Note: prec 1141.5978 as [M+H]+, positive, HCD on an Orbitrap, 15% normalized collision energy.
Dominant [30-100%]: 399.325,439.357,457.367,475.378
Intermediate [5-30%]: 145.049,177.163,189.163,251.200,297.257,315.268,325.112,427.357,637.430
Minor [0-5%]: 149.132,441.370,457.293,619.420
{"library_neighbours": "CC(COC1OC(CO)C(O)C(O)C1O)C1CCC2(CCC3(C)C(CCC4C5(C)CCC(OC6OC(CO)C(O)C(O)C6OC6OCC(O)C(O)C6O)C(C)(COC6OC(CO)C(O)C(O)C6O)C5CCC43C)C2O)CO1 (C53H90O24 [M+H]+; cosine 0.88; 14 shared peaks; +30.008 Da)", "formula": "C54H92O25", "fragments": "325.112 C12H21O10+, 145.049 C6H9O4+", "np_class": "Terpenoids / Triterpenoids", "groups": "alcohol, glycoside", "smiles": "C1CC2C(C)(COC3OC(CO)C(O)C(O)C3O)C(OC3OC(CO)C(O)C(O)C3OC3OC(CO)C(O)C(O)C3O)CCC2(C)C2CCC3C(O)C4(CCC(C(C)COC5OC(CO)C(O)C(O)C5O)OC4)CCC3(C)C12C", "name": "Hosenkoside K", "reported_from": "Impatiens balsamina"}
